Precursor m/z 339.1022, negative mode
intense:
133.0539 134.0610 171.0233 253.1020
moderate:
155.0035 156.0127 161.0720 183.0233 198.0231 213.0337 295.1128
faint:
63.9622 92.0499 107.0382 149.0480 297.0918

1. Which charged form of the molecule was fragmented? [M-H]-
2. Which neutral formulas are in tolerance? C15H20N2O5S (+0.5 ppm), C7H20Cl2F2N8O (-3.1 ppm), C12H18F6O4 (-4.3 ppm), C12H21ClF4O4 (+8.9 ppm); 84 CHNOPSFCl formulas within 10 ppm
3. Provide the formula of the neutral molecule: C15H20N2O5S
4. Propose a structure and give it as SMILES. c1cc(S(=O)(=O)N2CCCC2CCC(=O)O)ccc1NC(C)=O
5. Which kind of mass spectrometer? Bruker timsTOF Pro 2
6. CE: 40 eV
7. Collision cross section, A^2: 171.5
